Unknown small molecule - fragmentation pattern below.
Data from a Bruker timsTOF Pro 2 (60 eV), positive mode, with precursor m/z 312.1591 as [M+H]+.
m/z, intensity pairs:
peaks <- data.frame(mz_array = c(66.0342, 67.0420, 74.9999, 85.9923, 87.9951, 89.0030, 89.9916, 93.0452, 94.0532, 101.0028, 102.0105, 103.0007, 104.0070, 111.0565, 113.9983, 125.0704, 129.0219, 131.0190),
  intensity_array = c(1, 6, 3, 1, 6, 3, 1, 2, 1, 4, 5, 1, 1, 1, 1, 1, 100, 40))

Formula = C14H22ClN5O
Groups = tertiary amine; urea; piperidine; pyrazole; aryl chloride
Smiles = CC(C)N1C(=O)NC2CN(Cc3c(Cl)cnn3C)CCC21
